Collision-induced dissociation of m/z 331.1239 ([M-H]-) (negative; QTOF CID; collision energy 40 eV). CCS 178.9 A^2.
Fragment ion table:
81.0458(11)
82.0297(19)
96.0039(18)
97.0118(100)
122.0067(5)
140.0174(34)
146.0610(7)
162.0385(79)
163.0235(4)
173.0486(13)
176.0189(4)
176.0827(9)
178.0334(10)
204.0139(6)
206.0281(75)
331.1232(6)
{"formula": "C16H20N4O2S", "smiles": "Cc1sccc1C(=O)NC1CCC(=O)N(C)C1c1ccnn1C"}
